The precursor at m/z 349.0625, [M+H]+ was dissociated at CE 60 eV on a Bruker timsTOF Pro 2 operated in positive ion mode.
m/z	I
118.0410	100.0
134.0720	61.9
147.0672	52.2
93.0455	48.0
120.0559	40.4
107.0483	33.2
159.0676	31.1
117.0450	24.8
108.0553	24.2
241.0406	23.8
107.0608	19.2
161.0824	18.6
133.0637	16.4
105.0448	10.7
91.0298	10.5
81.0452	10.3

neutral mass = 348.0545
precursor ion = C16H15Cl2N4O+
fragments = 161.0824 C8H9N4+, 147.0672 C7H7N4+, 133.0637 C9H9O+, 120.0559 C6H6N3+
formula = C16H14Cl2N4O
rdbe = 11
groups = aniline nitrogen, benzene ring, morpholine, pyrimidine, aryl chloride
smiles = Clc1ccc(C2CN(c3ncnc4[nH]ccc34)CCO2)cc1Cl
